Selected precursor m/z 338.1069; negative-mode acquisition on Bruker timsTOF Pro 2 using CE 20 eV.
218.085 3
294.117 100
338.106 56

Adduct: [M-H]-
Formula: C16H21NO5S
Fragments: 294.117 C15H20NO3S-; 218.085 C9H16NO3S-
Smiles: O=C(O)c1ccc(S(=O)(=O)NC(C2CC2)C2CCCCO2)cc1
Name: 4-{[cyclopropyl(oxan-2-yl)methyl]sulfamoyl}benzoic acid
